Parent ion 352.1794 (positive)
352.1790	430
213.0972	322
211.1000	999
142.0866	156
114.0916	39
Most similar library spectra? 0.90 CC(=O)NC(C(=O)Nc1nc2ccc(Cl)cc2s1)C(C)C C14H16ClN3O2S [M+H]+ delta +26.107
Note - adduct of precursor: [M+H]+
Which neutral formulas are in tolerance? C18H26ClN3O2 (+2.2 ppm), C16H22F5N3 (-3.6 ppm), C24H21N3 (-4.1 ppm), C12H26F4N3O2P (+6.4 ppm), C12H25N5O7 (-9.3 ppm); 42 CHNOPSFCl formulas within 10 ppm
Neutral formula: C18H26ClN3O2
Which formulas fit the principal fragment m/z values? 211.1000 C11H16ClN2+; 142.0866 C7H12NO2+; 114.0916 C6H12NO+
SMILES: CC(C)(C)C(=O)NCC(=O)N1CCN(Cc2cccc(Cl)c2)CC1
Which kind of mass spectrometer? Bruker timsTOF Pro 2
Collision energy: 20 eV
Collision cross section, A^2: 180.0
